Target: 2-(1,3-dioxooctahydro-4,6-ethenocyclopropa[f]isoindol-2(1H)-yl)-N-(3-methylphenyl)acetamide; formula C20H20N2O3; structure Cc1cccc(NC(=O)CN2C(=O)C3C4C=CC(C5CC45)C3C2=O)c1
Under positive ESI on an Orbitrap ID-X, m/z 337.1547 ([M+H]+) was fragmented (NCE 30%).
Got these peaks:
105.0698: 16; 108.0807: 7; 110.0237: 34; 202.0865: 61; 220.0972: 100; 227.0819: 5; 230.0817: 20; 245.0926: 23; 319.1447: 3
